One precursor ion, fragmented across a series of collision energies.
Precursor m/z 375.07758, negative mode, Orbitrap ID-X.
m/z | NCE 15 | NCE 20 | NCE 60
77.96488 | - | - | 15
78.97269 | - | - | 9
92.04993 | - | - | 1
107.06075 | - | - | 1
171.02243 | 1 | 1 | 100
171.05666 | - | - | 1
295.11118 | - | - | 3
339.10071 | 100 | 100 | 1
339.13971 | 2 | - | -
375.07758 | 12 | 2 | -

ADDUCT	[M+Cl]-
FORMULA	C15H20N2O5S
SMILES	C1(=O)OC(C)(C)CC1CCC(=O)Nc1ccc(S(N)(=O)=O)cc1
